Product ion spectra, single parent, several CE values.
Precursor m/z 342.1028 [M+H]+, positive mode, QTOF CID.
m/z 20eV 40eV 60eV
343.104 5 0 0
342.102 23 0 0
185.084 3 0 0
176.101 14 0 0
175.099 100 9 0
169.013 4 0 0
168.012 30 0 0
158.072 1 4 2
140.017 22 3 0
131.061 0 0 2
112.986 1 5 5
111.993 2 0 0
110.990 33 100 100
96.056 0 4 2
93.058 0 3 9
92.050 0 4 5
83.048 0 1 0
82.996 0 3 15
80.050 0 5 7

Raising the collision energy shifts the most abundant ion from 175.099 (C9H11N4+) to 110.990 (C5H3OS+).
1. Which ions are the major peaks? 175.099 C9H11N4+, 168.012 C7H6NO2S+, 140.017 C6H6NOS+, 110.990 C5H3OS+, 82.996 C4H3S+
2. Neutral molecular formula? C16H15N5O2S
3. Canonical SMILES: O=C(CNC(=O)c1ccsc1)Nc1cnn(Cc2ccncc2)c1
4. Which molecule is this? N-{1-[(pyridin-4-yl)methyl]-1H-pyrazol-4-yl}-2-[(thiophen-3-yl)formamido]acetamide
